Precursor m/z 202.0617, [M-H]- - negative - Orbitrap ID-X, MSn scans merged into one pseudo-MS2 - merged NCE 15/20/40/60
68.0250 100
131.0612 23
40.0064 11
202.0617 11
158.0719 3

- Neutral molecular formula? C10H9N3O2
- Fragmentation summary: 158.0719 C9H8N3-, 68.0250 C2H2N3-
- Any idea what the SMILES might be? O=C(O)c1ccccc1Cn1cncn1
